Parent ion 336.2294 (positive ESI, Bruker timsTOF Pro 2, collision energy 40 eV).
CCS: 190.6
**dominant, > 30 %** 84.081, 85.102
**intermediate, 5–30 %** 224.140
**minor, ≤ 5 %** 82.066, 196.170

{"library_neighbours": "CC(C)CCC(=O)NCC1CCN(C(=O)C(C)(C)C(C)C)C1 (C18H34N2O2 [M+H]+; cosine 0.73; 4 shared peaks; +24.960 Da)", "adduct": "[M+H]+", "formula": "C18H29N3O3", "precursor_ion": "C18H30N3O3+", "smiles": "CCOC(=O)c1cnn(C2CCN(C(=O)C(C)C(C)(C)C)CC2)c1"}
